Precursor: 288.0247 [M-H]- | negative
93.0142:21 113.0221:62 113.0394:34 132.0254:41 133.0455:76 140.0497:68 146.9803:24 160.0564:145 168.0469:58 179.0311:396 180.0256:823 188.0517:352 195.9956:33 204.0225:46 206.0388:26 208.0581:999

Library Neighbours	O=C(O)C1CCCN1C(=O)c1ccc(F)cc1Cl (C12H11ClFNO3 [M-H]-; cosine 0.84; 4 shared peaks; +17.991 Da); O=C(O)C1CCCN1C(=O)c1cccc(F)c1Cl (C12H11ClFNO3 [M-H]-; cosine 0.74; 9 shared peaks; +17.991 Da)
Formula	C12H10ClF2NO3
Fragments	208.0581 C11H8F2NO-; 204.0225 C11H7ClNO-; 188.0517 C11H7FNO-; 179.0311 C10H5F2O-; 113.0221 C6H3F2-
Groups	carboxylic acid; amide; benzene ring; pyrrolidine; aryl fluoride; aryl chloride
Smiles	C1CCN(C(=O)c2cc(F)c(F)cc2Cl)C1C(=O)O
Instrument	Bruker timsTOF Pro 2
Collision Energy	40 eV
Ccs	157.6
